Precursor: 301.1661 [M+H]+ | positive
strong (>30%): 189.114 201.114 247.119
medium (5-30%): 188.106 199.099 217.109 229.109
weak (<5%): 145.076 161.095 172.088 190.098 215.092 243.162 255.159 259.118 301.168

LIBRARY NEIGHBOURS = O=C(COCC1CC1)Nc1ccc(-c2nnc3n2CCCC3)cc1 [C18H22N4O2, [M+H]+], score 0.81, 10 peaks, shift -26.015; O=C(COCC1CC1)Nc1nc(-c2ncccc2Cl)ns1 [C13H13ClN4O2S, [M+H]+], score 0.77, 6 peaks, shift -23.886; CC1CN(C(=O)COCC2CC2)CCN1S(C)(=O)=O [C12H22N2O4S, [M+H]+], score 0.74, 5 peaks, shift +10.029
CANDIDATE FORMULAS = C16H20N4O2 (+0.7 ppm), C10H26Cl2N6 (-2.6 ppm), C8H24N6O4S (+2.8 ppm), C16H25FO2S (+9.6 ppm); 27 CHNOPSFCl formulas within 10 ppm
FORMULA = C16H20N4O2
RDBE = 9
GROUPS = amide; benzene ring
SMILES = Cc1nnc(-c2cccc(NC(=O)COCC3CC3)c2)n1C
INSTRUMENT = Bruker timsTOF Pro 2
COLLISION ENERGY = 40 eV
CCS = 179.8
